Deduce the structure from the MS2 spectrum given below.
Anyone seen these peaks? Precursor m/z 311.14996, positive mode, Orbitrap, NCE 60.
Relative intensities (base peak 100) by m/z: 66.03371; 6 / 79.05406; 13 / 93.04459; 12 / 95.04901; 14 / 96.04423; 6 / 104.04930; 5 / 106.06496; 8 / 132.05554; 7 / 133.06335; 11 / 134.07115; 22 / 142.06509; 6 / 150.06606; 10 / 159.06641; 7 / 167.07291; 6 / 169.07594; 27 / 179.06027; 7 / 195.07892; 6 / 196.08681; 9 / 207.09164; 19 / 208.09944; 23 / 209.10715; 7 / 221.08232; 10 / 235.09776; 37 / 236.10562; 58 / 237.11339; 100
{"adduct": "[M+H]+", "neutral_mass": "310.1430", "neutral_losses": "C3H6O2 (C3H6O2 (methyl acetate or propionic acid)) to 237.11339", "formula": "C17H18N4O2", "rdbe": "11", "groups": "amide; benzene ring; pyridine; pyrazole", "smiles": "CCOC(C(=O)Nc1cnc2n[nH]c(C)c2c1)c1ccccc1"}
